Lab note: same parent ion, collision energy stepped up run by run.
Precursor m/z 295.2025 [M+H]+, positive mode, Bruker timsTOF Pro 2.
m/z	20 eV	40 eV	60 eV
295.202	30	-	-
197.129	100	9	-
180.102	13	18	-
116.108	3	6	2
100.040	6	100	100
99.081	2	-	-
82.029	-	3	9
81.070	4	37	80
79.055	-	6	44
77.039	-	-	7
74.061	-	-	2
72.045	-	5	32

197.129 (C10H17N2O2+) rules the low-energy spectrum, and 100.040 (C4H6NO2+) rules the high-energy one.
{"fragments": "197.129 C10H17N2O2+, 180.102 C10H14NO2+, 100.040 C4H6NO2+, 81.070 C6H9+, 79.055 C6H7+, 72.045 C3H6NO+", "formula": "C16H26N2O3", "smiles": "CC(C)CCC(=O)NC1CCC(N2C(=O)CCC2=O)CC1"}
